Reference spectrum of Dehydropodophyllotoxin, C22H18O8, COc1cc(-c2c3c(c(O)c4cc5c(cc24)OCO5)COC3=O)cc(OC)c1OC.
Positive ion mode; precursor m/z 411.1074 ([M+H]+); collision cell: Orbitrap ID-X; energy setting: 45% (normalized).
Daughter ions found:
362.0782 | 100 / 396.0841 | 59 / 334.0835 | 48 / 319.0603 | 25 / 353.0652 | 23 / 347.0547 | 18 / 378.0737 | 15 / 337.0699 | 14 / 321.0763 | 14 / 257.0441 | 13 / 380.0885 | 12 / 367.1173 | 11
